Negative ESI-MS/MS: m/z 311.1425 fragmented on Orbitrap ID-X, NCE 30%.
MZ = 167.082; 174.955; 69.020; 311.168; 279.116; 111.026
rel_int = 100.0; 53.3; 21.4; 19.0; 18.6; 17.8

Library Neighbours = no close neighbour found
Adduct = [M-H]-
Formula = C15H24N2O3S
Neutral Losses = CH4O (methanol) to 279.116
Smiles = Cc1noc(C)c1CCC(=O)NCC1(OC)CCSCC1
